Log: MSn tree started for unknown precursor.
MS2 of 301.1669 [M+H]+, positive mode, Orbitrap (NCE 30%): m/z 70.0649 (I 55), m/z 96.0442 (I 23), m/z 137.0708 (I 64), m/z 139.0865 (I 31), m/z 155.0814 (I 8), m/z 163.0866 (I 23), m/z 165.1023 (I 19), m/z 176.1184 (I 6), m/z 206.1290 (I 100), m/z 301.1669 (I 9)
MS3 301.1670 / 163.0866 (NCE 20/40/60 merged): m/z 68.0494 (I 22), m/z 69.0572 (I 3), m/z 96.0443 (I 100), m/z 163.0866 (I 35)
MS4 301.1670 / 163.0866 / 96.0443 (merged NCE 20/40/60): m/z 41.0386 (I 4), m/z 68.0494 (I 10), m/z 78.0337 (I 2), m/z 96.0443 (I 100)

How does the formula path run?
C16H21N4O2+, minus C7H10N2O gives C9H11N2O+, minus C4H5N gives C5H6NO+
1. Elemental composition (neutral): C16H20N4O2
2. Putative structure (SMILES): c1cncc(OC2CCN(Cc3n[nH]c4c3COCC4)C2)c1
